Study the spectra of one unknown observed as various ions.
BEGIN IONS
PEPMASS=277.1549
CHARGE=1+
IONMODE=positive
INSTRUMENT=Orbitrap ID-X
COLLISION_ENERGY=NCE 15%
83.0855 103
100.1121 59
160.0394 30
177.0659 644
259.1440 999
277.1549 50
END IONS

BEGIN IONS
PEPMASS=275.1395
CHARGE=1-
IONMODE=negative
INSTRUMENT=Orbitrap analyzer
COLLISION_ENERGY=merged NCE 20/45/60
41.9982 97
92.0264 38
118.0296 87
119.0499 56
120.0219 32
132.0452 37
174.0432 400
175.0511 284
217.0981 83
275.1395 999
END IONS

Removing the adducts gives 276.1476 from 277.1549 as [M+H]+; 276.1468 from 275.1395 as [M-H]-.
Q: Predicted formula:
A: C15H20N2O3
Q: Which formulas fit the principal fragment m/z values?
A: from the [M+H]+ precursor, 259.1440 C15H19N2O2+, 177.0659 C9H9N2O2+, 160.0394 C9H6NO2+, 100.1121 C6H14N+, 83.0855 C6H11+
Q: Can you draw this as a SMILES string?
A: CC(C)(O)C(C)(C)NC(=O)Cc1noc2ccccc12
